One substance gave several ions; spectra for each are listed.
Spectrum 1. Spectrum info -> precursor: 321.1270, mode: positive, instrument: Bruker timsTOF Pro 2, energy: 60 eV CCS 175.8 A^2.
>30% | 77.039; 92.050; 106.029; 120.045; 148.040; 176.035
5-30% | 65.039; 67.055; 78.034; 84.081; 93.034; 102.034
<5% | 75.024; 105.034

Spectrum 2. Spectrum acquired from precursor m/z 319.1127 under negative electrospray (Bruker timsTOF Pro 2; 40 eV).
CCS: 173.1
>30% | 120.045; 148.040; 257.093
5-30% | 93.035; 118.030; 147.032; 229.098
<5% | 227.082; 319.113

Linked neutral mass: 320.1197 from 321.1270 as [M+H]+, 320.1200 from 319.1127 as [M-H]-
1. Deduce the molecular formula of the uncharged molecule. C16H20N2O3S
2. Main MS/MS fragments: from the [M+H]+ precursor, 176.035 C9H6NO3+, 148.040 C8H6NO2+, 120.045 C7H6NO+, 106.029 C6H4NO+, 92.050 C6H6N+
3. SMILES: O=C(NC1CCCC1SCC)c1cccc2c1NC(=O)CO2
